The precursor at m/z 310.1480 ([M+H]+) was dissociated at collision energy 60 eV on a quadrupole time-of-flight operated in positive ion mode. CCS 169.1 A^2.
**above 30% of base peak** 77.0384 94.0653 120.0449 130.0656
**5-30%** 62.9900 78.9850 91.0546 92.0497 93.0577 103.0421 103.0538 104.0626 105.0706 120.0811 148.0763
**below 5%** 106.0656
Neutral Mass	309.1399
Candidate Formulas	C16H23NO3S (+2.8 ppm), C12H22F2N3O2P (-3.4 ppm), C9H17F6N5 (+6.2 ppm), C15H26Cl2FN (-6.2 ppm), C9H20FN7O2S (+7.8 ppm); 25 CHNOPSFCl formulas within 10 ppm
Formula	C16H23NO3S
Rdbe	6
Smiles	CC(C(=O)N(c1ccccc1)C1CCCCC1)S(C)(=O)=O
